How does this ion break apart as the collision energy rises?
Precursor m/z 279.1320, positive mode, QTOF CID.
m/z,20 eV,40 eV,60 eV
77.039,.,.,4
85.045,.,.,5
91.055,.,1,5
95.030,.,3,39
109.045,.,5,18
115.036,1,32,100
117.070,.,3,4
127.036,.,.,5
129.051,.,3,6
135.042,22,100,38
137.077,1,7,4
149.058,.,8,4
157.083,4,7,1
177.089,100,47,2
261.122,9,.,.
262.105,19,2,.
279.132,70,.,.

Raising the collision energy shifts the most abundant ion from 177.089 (C9H12F3+) to 115.036 (C6H5F2+).
- Which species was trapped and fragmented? [M+H]+
- Predicted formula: C12H17F3N2O2
- Assigned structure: NC(=O)CC(=O)NC12CCC(C(F)(F)F)(CC1)CC2
